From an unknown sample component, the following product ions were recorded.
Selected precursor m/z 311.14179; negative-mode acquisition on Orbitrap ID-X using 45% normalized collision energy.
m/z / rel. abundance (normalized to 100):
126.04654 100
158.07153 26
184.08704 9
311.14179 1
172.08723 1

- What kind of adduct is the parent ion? [M-H]-
- What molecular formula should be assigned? C16H17FN6
- Structure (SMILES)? Cc1ncnc(N2CCN(c3nc4ccccc4[nH]3)CC2)c1F
